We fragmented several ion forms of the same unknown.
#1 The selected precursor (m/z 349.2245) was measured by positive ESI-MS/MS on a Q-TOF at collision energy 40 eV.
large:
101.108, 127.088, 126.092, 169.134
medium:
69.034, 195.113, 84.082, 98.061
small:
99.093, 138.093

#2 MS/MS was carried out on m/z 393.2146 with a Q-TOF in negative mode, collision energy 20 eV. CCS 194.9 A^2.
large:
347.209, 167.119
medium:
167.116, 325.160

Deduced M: 348.2172 from 349.2245 as [M+H]+, 348.2164 from 393.2146 as [M+HCOO]-.
Formula	C18H28N4O3
Fragments	from the [M+HCOO]- precursor, 347.209 C18H27N4O3-; 167.119 C9H15N2O-
Smiles	Cc1noc(C)c1C(C)CNC(=O)N1CCCN(C(=O)C2CC2)CC1
Name	4-cyclopropanecarbonyl-N-[2-(3,5-dimethyl-1,2-oxazol-4-yl)propyl]-1,4-diazepane-1-carboxamide
